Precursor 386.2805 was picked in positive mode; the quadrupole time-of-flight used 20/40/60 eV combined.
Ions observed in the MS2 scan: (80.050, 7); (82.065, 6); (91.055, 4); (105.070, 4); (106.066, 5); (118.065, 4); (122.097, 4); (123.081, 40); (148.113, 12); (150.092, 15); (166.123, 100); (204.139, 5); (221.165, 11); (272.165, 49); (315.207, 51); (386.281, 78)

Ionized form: [M+H]+
Deduce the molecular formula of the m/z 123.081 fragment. C8H11O+
Annotated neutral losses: C4H9N (pyrrolidine) to 315.207
Neutral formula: C23H35N3O2
Unsaturation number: 8
Which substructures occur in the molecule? amide, methoxy, secondary amine, tertiary amine, benzene ring, piperidine, pyrrolidine
Canonical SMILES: COc1cccc(C(CNC(=O)C2CCCC23CCNCC3)N2CCCC2)c1
